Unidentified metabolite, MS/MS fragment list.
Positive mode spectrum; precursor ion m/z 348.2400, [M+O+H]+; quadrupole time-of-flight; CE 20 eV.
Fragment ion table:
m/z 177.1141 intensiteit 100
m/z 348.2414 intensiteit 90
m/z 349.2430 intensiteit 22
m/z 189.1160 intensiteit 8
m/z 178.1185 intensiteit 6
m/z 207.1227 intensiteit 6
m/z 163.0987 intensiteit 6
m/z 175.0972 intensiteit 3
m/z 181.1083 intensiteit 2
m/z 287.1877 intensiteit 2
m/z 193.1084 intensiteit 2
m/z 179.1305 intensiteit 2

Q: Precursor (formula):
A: C18H30N5O2+
Q: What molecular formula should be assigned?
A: C18H29N5O
Q: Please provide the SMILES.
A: Cc1nnc(C2CN(C)CC23CN(C(=O)CC2CC(C)(C)C2)C3)[nH]1
